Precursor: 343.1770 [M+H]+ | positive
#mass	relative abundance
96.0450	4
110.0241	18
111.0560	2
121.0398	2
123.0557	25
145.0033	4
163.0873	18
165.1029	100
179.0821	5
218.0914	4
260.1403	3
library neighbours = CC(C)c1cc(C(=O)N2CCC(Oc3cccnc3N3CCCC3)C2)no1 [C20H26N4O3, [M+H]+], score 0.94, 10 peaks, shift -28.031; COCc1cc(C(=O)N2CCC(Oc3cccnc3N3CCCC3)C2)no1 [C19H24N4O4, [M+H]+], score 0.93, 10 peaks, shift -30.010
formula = C18H22N4O3
fragments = 179.0821 C9H11N2O2+; 165.1029 C9H13N2O+; 163.0873 C9H11N2O+; 123.0557 C6H7N2O+; 110.0241 C5H4NO2+
rdbe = 10
smiles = Cc1cc(C(=O)N2CCC(Oc3cccnc3N3CCCC3)C2)no1
instrument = Bruker timsTOF Pro 2
collision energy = 40 eV
ccs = 174.0
